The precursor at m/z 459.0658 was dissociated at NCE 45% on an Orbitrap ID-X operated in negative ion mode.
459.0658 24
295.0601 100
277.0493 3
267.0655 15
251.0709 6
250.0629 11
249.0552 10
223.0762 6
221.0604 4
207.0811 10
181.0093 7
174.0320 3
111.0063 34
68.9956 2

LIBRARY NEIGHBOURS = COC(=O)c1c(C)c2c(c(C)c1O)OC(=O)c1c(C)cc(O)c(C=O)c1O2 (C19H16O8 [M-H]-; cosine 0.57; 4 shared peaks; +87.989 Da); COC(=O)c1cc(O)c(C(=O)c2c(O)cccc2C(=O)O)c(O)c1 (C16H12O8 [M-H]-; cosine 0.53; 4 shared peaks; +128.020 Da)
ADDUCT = [M-H]-
CANDIDATE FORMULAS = C26H13N4O3P (+1.2 ppm), C21H14F6O5 (-3.2 ppm), C14H23ClFN4O6PS (-3.9 ppm); 214 CHNOPSFCl formulas within 5 ppm
FORMULA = C21H14F6O5
PRECURSOR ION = C21H13F6O5-
FRAGMENTS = 181.0093 C4H3F6O-; 111.0063 C3H2F3O-
CLASS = Hydroxycoumarins
SMILES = CC(OC(=O)c1ccc(Cc2c(O)c3ccccc3oc2=O)cc1)(C(F)(F)F)C(F)(F)F
NAME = Tecarfarin
